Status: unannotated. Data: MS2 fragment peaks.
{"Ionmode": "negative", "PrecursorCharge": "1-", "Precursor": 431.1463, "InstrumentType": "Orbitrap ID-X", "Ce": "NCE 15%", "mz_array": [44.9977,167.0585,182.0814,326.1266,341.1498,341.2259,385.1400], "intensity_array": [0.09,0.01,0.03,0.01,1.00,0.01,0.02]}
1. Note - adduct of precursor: [M+HCOO]-
2. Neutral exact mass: 386.1478
3. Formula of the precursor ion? C21H23N2O8-
4. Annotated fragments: 341.1498 C19H21N2O4-, 182.0814 C9H12NO3-, 44.9977 CHO2-
5. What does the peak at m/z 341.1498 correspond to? C19H21N2O4-
6. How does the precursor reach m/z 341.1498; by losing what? C2H2O4
7. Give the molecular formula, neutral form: C20H22N2O6
8. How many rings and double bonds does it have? 11
9. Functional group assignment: amide, methoxy, carbamate, benzene ring
10. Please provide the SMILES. COc1cc(N2CC(CNC(=O)c3ccccc3)OC2=O)cc(OC)c1OC
